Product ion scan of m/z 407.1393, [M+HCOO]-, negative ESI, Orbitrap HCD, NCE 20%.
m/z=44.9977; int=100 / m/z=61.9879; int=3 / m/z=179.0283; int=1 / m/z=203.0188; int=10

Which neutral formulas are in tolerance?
C17H22N4O3S (-0.5 ppm), C13H26F3N2O2PS (+1.7 ppm), C13H25ClF2N2O5 (-2.5 ppm), C19H23ClN2O3 (+3.8 ppm), C14H28F2O4S2 (+3.8 ppm); 47 CHNOPSFCl formulas within 5 ppm
Formula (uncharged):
C17H22N4O3S
Which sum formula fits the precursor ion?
C18H23N4O5S-
Rings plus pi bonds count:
9
Enter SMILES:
C(NC(=O)NCc1csc(-c2ccco2)n1)C1CCN(C(C)=O)CC1
